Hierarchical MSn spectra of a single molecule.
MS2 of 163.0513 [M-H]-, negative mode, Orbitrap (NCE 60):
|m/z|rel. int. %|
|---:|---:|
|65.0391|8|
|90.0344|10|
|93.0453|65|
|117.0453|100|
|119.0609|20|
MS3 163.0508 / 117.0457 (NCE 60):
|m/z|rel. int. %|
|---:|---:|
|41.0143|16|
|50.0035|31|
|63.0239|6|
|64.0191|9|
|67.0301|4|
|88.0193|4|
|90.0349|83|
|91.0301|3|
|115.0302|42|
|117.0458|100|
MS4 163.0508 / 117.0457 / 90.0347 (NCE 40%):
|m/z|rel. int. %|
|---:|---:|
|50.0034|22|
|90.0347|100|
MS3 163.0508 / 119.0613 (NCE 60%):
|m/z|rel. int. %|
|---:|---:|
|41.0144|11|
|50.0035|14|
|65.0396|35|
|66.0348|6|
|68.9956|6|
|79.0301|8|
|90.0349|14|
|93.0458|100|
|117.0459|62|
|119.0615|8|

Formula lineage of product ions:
C8H7N2O2-, minus CH2O2 gives C7H5N2-, minus CHN gives C6H4N-
C8H7N2O2-, minus CO2 gives C7H7N2-
Formula: C8H8N2O2
Which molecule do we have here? 4-cyclopropylpyrimidine-5-carboxylic acid
Structure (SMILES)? O=C(O)c1cncnc1C1CC1
